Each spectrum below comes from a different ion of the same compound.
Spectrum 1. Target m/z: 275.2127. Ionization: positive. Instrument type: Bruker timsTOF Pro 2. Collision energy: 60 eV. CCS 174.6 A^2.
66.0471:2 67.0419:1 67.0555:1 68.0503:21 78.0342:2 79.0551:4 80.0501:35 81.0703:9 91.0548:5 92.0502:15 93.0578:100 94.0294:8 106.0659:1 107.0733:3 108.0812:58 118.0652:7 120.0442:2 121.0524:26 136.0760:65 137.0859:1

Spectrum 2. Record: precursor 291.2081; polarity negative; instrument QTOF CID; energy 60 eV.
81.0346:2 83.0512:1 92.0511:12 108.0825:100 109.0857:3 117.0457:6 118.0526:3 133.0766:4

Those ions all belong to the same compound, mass 292.2160 from 275.2127 as [M+H-H2O]+; 292.2154 from 291.2081 as [M-H]-.
Formula: C17H28N2O2
Fragments: from the [M+H-H2O]+ precursor, 136.0760 C8H10NO+; 121.0524 C7H7NO+; 108.0812 C7H10N+; 93.0578 C6H7N+; 80.0501 C5H6N+
Smiles: O=C(NCC(C)(C)C1(O)CCCC1)c1cc[nH]c1C(C)C
